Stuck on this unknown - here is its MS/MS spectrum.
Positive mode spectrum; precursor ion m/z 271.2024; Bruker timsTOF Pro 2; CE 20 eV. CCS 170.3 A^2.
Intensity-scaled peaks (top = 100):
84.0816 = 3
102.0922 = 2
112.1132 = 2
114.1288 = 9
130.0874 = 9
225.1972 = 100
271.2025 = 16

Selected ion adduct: [M+H]+. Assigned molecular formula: C14H26N2O3. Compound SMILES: CCCC(NCC(=O)N1CC(C)CC(C)C1)C(=O)O.
